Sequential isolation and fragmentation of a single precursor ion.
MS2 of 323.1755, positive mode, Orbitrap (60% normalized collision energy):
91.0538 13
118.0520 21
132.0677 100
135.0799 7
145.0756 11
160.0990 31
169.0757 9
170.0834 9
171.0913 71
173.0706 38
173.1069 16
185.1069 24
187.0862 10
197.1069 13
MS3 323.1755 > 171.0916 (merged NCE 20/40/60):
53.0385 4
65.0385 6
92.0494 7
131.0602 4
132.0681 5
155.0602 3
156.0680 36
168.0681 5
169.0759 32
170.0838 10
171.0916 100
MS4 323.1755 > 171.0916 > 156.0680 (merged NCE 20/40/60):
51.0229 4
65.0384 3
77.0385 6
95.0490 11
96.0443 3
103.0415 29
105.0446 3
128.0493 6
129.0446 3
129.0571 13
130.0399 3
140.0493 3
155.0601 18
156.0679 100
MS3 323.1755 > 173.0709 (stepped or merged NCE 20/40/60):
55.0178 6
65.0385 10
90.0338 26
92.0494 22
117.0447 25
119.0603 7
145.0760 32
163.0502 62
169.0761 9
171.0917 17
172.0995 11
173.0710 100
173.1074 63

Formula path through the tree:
C20H23N2O2+ -(C9H12O2)-> C11H11N2+ -(CH3)-> C10H8N2+
C20H23N2O2+ -(C10H14O)-> C10H9N2O+
In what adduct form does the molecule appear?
[M+H]+
Based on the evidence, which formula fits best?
C20H22N2O2
Compound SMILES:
Cc1ccccc1OCCn1c(C2CCCO2)nc2ccccc21
